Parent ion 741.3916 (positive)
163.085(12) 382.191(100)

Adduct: [2M+Na]+
Formula: C20H26FN3O2
Fragments: 382.191 C20H26FN3NaO2+; 163.085 C7H12N2NaO+
Smiles: O=C(NC1CN(C(=O)NC(c2ccccc2F)C2CCCC2)C1)C1CC1
Instrument: Bruker timsTOF Pro 2
Collision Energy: 60 eV
Ccs: 264.8
